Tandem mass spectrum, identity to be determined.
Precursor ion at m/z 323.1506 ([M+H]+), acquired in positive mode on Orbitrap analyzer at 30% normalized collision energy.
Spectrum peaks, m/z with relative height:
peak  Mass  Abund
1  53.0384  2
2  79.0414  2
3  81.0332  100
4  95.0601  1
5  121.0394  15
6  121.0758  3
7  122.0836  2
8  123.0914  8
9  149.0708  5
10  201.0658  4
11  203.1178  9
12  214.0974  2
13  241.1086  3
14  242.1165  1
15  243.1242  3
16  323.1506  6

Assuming [M+H]+, subtracting the adduct gives 323.1506 - 1.0073 = 322.1433 Da for the neutral.
How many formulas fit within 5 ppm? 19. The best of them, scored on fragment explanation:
C9H20FN8O2P +0.7 ppm, 100%
C18H18N4O2 +1.1 ppm, 100%
C15H19FN4O3 -2.5 ppm, 98%
C16H23N2O3P -4.1 ppm, 99%
Tie-break: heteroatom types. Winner C18H18N4O2 (+1.1 ppm, RDBE 12); runner-up C9H20FN8O2P needs more element kinds.
Fragment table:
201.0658 C11H9N2O2+, loss of C7H10N2
149.0708 C8H9N2O+, loss of C10H10N2O
123.0914 C7H11N2+, loss of C11H8N2O2
121.0758 C7H9N2+, loss of C11H10N2O2
121.0394 C6H5N2O+, loss of C12H14N2O
81.0332 C5H5O+, loss of C13H14N4O
The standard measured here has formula C18H18N4O2 and structure Cn1nc2c(c1C(=O)N(Cc1ccco1)c1ccccn1)CCC2.
